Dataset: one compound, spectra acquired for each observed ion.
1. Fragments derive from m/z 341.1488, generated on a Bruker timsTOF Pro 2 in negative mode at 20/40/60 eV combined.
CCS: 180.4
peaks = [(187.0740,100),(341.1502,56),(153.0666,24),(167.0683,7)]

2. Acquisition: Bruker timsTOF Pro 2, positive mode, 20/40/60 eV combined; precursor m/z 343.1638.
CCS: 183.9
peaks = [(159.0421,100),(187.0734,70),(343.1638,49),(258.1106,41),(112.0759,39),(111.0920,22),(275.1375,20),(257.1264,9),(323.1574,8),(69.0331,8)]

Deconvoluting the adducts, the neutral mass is 342.1561 from 341.1488 as [M-H]-, 342.1565 from 343.1638 as [M+H]+.
FORMULA	C17H21F3N2O2
FRAGMENTS	from the [M-H]- precursor, 187.0740 C10H10F3-, 167.0683 C10H9F2-, 153.0666 C7H9N2O2-
SMILES	CC(C)(C(=O)NCCNC(=O)C1CC1)c1cccc(C(F)(F)F)c1
